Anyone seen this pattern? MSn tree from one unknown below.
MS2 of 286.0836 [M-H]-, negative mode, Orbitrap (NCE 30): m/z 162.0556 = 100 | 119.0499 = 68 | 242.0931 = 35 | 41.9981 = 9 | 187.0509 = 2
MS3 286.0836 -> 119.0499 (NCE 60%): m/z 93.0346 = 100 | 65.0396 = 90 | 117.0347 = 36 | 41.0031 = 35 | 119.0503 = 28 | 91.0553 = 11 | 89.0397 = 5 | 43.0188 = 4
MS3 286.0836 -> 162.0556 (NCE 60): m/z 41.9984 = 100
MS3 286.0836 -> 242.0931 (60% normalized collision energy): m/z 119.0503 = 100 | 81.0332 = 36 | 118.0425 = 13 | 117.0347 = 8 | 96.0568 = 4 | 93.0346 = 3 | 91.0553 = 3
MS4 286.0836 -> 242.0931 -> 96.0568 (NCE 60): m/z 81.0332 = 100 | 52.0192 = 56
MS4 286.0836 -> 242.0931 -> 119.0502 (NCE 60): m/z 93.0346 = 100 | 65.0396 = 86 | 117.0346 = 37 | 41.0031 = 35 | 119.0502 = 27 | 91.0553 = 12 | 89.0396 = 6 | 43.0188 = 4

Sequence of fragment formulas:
C14H12N3O4- -(C6H5N3O3)-> C8H7O-
C14H12N3O4- -(C5H4N2O2)-> C9H8NO2-
C14H12N3O4- -(CO2)-> C13H12N3O2- -(C9H6O2)-> C4H6N3-
C14H12N3O4- -(CO2)-> C13H12N3O2- -(C5H5N3O)-> C8H7O-
Best-fit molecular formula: C14H13N3O4. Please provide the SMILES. O=C(O)Cn1ccc(NC(=O)c2ccc3c(c2)CCO3)n1.
